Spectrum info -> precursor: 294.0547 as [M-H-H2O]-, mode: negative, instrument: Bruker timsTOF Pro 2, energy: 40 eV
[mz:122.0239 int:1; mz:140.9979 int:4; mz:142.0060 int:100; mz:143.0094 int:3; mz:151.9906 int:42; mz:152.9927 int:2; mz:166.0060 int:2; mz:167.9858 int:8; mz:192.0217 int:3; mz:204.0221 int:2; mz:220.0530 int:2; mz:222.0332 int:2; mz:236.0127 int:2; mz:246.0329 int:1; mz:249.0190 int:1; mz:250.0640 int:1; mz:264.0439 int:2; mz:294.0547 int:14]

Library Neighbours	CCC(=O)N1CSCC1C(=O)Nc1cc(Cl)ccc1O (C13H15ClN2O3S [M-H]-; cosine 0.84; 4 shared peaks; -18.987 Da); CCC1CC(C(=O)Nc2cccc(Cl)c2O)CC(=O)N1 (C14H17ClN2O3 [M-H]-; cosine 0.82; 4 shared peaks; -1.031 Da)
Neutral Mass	313.0717
Formula	C14H16ClNO5
Fragments	192.0217 C10H7ClNO-; 167.9858 C7H3ClNO2-; 151.9906 C7H3ClNO-; 142.0060 C6H5ClNO-
Rdbe	7
Smiles	O=C(O)CC1(C(=O)Nc2cccc(Cl)c2O)CCOCC1
